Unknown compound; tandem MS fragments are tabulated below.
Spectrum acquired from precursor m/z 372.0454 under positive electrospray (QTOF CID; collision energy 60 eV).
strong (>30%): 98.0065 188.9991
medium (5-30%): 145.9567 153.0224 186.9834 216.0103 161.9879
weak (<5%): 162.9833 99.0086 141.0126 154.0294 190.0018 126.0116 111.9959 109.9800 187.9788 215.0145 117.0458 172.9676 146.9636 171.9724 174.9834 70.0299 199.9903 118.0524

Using [M+H]+, the arithmetic 372.0454 - 1.0073 gives 371.0381 Da for M.
Neutral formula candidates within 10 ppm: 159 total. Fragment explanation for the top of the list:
C18H14NO4PS 0.0 ppm, 100%
C14H11F2N3O5S -1.7 ppm, 100%
C11H14N7O2PS2 -1.8 ppm, 100%
C14H15Cl2N5OS +1.9 ppm, 100%
C12H14ClN7OS2 -2.3 ppm, 100%
Fragment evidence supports C14H15Cl2N5OS and C18H14NO4PS equally; accepted formula C14H15Cl2N5OS at +1.9 ppm with RDBE 9.
The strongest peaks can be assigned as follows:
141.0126 C5H5N2OS+, loss of C9H11Cl2N3
98.0065 C4H4NS+, loss of C10H12Cl2N4O
Annotated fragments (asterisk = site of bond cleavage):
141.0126 *C(=O)NCc1nccs1
98.0065 *Cc1nccs1
Our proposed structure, O=C(NCc1nccs1)N1CCN(c2ncc(Cl)cc2Cl)CC1, matches the formula C14H15Cl2N5OS.
